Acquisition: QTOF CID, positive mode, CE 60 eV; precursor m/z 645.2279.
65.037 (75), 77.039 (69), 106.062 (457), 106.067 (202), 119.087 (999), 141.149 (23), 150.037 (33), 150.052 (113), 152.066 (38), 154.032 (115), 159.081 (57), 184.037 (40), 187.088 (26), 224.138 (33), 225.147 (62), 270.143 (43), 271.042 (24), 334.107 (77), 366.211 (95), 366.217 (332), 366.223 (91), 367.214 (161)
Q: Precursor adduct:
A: [2M+Na]+
Q: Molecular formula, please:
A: C15H21NO4S
Q: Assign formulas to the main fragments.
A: 154.032 C7H8NOS+, 152.066 C6H11NNaO2+, 150.052 C6H9NNaO2+, 150.037 C8H8NS+, 119.087 C9H11+, 106.067 C4H12NS+, 106.062 C5H9NNa+, 77.039 C6H5+
Q: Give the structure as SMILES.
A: CCc1ccc(CS(=O)(=O)N2C(C)CCC2C(=O)O)cc1
Q: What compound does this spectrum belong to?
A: rac-(2R,5R)-1-[(4-ethylphenyl)methanesulfonyl]-5-methylpyrrolidine-2-carboxylic acid
